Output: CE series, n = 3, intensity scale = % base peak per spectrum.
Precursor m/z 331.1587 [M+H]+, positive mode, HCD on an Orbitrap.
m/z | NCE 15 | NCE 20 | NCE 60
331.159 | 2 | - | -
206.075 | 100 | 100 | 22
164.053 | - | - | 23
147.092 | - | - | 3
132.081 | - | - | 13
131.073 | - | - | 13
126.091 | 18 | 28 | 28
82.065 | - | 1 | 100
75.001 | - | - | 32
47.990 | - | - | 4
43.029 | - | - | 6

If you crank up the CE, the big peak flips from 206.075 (C10H12N3S+) to 82.065 (C5H8N+).
Assigned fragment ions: 206.075 C10H12N3S+; 126.091 C7H12NO+; 82.065 C5H8N+
What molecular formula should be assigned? C17H22N4OS
Q: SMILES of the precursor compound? Cc1cc(C)cc(-c2nnc(NC(=O)CCC3CCNC3)s2)c1
